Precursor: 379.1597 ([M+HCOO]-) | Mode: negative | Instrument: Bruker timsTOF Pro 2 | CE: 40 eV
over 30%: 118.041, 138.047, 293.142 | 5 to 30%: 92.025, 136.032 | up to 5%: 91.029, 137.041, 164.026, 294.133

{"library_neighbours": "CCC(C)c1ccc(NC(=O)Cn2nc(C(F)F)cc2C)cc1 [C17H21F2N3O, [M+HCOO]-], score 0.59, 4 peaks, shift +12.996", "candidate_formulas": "C12H18N10O2 (+0.2 ppm), C14H21F3N4O2 (-0.5 ppm), C14H27ClN4OS (+6.2 ppm), C10H17F3N10 (+7.5 ppm), C14H26F4O2S (+7.6 ppm); 36 CHNOPSFCl formulas within 10 ppm", "formula": "C14H21F3N4O2", "smiles": "CCC1CN(C(=O)NCc2nccn2CC(F)(F)F)CC(C)O1"}
